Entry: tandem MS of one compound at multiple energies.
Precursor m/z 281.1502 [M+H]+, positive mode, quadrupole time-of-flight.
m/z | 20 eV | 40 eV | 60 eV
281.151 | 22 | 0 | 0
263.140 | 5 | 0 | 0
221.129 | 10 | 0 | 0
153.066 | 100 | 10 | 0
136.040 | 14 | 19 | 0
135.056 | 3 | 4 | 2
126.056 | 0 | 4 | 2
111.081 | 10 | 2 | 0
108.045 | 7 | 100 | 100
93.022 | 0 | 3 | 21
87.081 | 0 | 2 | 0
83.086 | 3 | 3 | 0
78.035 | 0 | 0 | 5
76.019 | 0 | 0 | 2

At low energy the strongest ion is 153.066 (C7H9N2O2+), but at high energy 108.045 (C6H6NO+) outgrows it.
1. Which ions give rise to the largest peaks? 221.129 C12H17N2O2+; 153.066 C7H9N2O2+; 136.040 C7H6NO2+; 108.045 C6H6NO+; 93.022 C5H3NO+
2. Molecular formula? C14H20N2O4
3. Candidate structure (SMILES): COc1ccnc(C(=O)NC(C)(CC(=O)O)C(C)C)c1
